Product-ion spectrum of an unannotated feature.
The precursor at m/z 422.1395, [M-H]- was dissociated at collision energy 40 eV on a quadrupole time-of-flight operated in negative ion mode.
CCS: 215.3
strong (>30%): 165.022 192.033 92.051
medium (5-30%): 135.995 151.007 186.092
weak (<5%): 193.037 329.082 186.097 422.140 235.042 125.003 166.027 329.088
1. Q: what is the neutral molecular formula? C22H22ClN5O2
2. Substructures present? amide; benzene ring; piperidine; aryl chloride
3. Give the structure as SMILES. n1c(C(=O)N2CCC(C(=O)Nc3ccccc3)CC2)c(C)nn1-c1cccc(Cl)c1
